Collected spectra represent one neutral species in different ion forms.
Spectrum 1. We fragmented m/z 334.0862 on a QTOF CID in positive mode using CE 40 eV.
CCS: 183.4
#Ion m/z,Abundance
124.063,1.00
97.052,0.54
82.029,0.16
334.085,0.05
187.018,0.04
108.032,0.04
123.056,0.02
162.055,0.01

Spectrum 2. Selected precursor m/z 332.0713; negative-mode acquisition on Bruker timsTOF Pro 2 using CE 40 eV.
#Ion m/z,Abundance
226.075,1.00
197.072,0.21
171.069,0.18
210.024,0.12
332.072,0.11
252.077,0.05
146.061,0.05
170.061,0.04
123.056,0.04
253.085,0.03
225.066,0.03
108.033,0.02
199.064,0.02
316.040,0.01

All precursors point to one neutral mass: 333.0789 from 334.0862 as [M+H]+; 333.0786 from 332.0713 as [M-H]-.
Question: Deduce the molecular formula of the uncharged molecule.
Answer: C15H15N3O4S
Question: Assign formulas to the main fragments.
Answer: from the [M+H]+ precursor, 124.063 C6H8N2O+, 108.032 C5H4N2O+
Question: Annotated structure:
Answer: COc1cncc(NS(=O)(=O)c2ccc3c(c2)CCC(=O)N3)c1
